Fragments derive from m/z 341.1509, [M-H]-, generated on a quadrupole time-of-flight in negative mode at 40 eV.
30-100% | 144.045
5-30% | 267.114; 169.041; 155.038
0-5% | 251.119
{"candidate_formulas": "C19H22N2O4 (+0.6 ppm), C19H28ClFS (-0.7 ppm), C12H22N8O2S (-1.4 ppm), C11H26N4O6S (+2.5 ppm), C14H22F4N2O3 (+4.4 ppm); 58 CHNOPSFCl formulas within 10 ppm", "formula": "C19H22N2O4", "fragments": "169.041 C10H5N2O-; 155.038 C10H5NO-; 144.045 C9H6NO-", "groups": "ester, amide, benzene ring, pyridine", "smiles": "CCOC(=O)C1(NC(=O)c2cc3ccccc3c(=O)[nH]2)CCCCC1"}
